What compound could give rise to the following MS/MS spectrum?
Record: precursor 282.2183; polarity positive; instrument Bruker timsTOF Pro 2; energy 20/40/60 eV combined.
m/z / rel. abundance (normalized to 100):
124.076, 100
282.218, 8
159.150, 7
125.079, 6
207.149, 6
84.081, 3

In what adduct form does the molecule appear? [M+H]+
Provide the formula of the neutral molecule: C15H27N3O2
Which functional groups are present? alcohol, tertiary amine, piperidine
Any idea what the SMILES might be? CCc1nc(C)c(CN2CCC(N(C)CCO)CC2)o1
